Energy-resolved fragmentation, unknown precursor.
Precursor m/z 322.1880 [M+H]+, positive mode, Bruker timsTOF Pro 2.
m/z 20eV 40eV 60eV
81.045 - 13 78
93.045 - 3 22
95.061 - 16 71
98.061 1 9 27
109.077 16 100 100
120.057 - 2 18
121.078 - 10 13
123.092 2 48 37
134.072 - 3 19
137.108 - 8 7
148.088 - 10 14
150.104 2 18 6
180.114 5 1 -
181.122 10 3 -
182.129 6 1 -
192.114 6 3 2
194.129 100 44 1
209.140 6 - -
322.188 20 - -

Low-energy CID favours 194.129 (C10H16N3O+), whereas high-energy CID favours 109.077 (C6H9N2+).
{"fragments": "194.129 C10H16N3O+, 150.104 C8H12N3+, 148.088 C8H10N3+, 134.072 C7H8N3+, 123.092 C7H11N2+, 121.078 C7H9N2+, 120.057 C6H6N3+, 109.077 C6H9N2+", "formula": "C15H23N5O3", "smiles": "c1(C2CN(Cc3nc(CCOC)no3)CCO2)cnn(CC)c1"}
